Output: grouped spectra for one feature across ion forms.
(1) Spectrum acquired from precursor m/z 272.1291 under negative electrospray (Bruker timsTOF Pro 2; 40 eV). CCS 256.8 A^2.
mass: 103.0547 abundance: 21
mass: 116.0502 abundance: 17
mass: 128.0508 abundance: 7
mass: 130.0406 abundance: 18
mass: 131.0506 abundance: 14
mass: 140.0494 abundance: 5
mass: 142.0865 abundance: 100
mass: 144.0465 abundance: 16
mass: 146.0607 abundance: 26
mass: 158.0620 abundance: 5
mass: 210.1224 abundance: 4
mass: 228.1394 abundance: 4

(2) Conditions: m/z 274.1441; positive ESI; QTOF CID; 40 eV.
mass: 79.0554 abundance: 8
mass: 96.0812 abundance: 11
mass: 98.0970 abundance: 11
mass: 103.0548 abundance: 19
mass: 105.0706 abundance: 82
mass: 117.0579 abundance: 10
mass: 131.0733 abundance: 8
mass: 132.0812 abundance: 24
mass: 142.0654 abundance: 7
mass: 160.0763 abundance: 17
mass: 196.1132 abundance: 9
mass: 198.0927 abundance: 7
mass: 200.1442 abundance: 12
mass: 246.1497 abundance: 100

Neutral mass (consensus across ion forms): 273.1364 from 272.1291 as [M-H]-; 273.1368 from 274.1441 as [M+H]+
{"formula": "C16H19NO3", "fragments": "from the [M-H]- precursor, 146.0607 C9H8NO-, 142.0865 C7H12NO2-, 130.0406 C9H6O-, 116.0502 C8H6N-, 103.0547 C8H7-", "smiles": "CC1CN(C(=O)C2Cc3ccccc32)CC1(C)C(=O)O", "name": "rac-(3R,4R)-1-{bicyclo[4.2.0]octa-1,3,5-triene-7-carbonyl}-3,4-dimethylpyrrolidine-3-carboxylic acid"}
